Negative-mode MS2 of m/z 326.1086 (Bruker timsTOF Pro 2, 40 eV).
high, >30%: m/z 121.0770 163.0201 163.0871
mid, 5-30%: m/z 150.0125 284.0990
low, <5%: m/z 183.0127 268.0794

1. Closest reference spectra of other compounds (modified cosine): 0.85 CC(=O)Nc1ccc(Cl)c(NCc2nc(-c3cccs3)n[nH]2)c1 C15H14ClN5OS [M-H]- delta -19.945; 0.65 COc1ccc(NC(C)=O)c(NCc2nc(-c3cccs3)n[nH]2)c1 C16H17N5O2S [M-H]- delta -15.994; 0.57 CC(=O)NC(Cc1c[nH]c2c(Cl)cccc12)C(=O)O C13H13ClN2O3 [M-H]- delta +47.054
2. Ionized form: [M-H]-
3. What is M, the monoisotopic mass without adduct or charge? 327.1154
4. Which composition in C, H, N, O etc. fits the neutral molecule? C16H17N5OS
5. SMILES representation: CC(=O)Nc1ccc(C)c(NCc2nc(-c3cccs3)n[nH]2)c1
